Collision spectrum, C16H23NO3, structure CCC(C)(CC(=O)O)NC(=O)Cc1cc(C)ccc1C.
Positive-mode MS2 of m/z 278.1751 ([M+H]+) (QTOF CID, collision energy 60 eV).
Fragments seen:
Mz = np.array([77.0385, 79.0543, 91.0541, 103.0543, 104.0620, 115.0543, 117.0702, 119.0857])
I = np.array([0.13, 0.08, 0.61, 0.13, 0.17, 0.07, 0.17, 1.00])
Collision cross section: 162.9
